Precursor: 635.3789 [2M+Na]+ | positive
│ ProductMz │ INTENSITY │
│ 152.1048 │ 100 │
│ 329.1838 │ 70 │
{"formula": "C17H26N2O3", "precursor_ion": "C34H52N4NaO6+", "smiles": "COc1ccc(CNC(=O)N2CCCC2C(C)(C)O)cc1C", "instrument": "Bruker timsTOF Pro 2", "collision_energy": "60 eV", "ccs": "243.1"}
